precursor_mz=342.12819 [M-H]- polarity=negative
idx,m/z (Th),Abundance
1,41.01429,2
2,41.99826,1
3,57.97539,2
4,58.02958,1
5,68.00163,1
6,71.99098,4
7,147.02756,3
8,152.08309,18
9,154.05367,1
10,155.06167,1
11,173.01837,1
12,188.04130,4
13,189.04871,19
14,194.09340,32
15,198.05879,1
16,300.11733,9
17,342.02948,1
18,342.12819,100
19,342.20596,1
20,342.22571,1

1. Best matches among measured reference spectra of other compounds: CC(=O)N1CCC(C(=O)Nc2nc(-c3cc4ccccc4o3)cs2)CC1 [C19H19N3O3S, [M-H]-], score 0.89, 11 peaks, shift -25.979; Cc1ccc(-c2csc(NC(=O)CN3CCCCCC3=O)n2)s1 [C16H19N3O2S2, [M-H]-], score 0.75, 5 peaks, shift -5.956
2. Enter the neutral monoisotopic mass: 343.1354
3. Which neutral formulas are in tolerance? C18H21N3O2S (+0.1 ppm), C17H23ClFNO3 (+1.2 ppm), C11H24ClFN5O2P (+4.2 ppm), C15H19F6NO (-4.7 ppm); 29 CHNOPSFCl formulas within 5 ppm
4. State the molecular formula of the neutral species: C18H21N3O2S
5. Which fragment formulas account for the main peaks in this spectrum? 300.11733 C16H18N3OS-, 189.04871 C10H9N2S-, 188.04130 C10H8N2S-
6. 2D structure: c1ccc(C)c(-c2csc(NC(=O)C3CCN(C(C)=O)CC3)n2)c1
7. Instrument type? Orbitrap ID-X
8. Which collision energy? stepped or merged NCE 20/45/60
